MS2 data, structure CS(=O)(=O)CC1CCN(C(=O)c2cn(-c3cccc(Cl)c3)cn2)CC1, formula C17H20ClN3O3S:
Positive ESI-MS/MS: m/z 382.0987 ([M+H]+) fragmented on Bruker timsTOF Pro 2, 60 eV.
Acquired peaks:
111.001(6),114.035(3),123.000(5),138.011(13),141.045(4) <C9H5N2+>,142.053(9),150.011(32),170.048(5),177.023(9) <C9H6ClN2+>,205.017(100) <C10H6ClN2O+>,223.027(4)
